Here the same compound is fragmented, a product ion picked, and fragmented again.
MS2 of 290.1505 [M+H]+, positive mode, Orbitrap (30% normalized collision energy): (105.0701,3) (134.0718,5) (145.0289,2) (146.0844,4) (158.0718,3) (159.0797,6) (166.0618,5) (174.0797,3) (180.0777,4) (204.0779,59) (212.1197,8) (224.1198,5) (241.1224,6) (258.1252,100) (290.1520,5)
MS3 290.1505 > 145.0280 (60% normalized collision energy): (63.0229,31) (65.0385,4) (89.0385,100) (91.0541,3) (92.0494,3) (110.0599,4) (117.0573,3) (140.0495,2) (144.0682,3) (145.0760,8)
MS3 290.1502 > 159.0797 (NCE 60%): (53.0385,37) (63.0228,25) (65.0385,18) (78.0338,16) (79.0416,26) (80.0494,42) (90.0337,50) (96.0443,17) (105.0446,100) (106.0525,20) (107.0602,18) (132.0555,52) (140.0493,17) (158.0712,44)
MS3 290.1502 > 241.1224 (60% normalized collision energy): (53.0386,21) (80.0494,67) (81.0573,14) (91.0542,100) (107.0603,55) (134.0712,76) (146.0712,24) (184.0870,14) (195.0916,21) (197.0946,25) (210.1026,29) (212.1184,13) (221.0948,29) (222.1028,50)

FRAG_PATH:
C15H20N3O3+ -(CH5O2)-> C14H15N3O+
- What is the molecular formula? C15H19N3O3
- Structure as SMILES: COC1C2CC3CN(c4ncc(C)cc4[N+](=O)[O-])C1C3C2
